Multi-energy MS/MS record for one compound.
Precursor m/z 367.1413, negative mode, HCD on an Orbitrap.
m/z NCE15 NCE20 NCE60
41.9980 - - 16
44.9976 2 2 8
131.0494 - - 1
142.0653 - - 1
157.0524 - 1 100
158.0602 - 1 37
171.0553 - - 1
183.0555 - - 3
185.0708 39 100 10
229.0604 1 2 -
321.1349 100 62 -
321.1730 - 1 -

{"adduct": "[M+HCOO]-", "fragments": "321.1349 C18H17N4O2-, 41.9980 CNO-", "formula": "C18H18N4O2", "smiles": "O=C(Cn1cc(-c2ccccc2)ncc1=O)NCCn1cccc1"}
